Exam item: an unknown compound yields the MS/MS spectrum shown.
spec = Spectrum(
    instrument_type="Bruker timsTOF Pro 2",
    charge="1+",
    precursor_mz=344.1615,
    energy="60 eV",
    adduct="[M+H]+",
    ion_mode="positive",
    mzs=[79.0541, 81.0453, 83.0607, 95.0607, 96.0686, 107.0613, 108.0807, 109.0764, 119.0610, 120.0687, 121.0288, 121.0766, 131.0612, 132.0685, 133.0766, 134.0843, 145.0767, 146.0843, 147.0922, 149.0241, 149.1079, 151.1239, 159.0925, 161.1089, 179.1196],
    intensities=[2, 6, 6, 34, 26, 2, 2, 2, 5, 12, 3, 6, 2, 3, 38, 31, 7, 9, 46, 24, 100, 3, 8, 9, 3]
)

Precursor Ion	C18H22N3O4+
Formula	C18H21N3O4
Name	N-[(1-methyl-1H-imidazol-2-yl)(oxan-4-yl)methyl]-1,3-dioxaindane-4-carboxamide
Smiles	C1COCCC1C(NC(=O)c1cccc2c1OCO2)c1nccn1C
